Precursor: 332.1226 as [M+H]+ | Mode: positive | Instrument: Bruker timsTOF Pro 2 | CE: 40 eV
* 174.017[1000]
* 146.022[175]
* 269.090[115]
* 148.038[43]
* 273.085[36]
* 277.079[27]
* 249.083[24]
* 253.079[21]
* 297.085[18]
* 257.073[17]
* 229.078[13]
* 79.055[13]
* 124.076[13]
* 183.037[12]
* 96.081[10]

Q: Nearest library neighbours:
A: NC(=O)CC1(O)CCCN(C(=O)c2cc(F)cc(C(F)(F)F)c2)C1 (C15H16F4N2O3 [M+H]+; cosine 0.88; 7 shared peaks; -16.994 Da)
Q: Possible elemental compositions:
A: C11H26ClN3O2S2 (-0.5 ppm), C14H16F3N3O3 (+2.9 ppm), C22H18ClN (+7.7 ppm), C19H16F3NO (-9.3 ppm); 57 CHNOPSFCl formulas within 10 ppm
Q: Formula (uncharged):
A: C14H16F3N3O3
Q: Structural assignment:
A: NC(=O)CC1(O)CCCN(C(=O)c2ccncc2C(F)(F)F)C1
